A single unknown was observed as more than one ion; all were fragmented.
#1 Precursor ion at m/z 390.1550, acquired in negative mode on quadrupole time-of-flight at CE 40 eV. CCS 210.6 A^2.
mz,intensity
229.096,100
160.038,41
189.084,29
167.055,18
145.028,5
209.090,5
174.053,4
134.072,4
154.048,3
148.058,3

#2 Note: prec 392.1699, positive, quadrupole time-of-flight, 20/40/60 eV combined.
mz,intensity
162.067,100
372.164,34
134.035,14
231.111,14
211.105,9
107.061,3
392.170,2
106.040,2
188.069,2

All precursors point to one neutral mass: 391.1623 from 390.1550 as [M-H]-, 391.1626 from 392.1699 as [M+H]+.
1. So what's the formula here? C19H20F3N5O
2. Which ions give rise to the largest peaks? from the [M-H]- precursor, 229.096 C11H12F3N2-, 209.090 C11H11F2N2-, 189.084 C11H10FN2-, 160.038 C7H5F3N-, 145.028 C7H4F3-
3. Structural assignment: O=C(Nc1cnc(C2CC2)nc1)N1CCN(c2ccc(C(F)(F)F)cc2)CC1
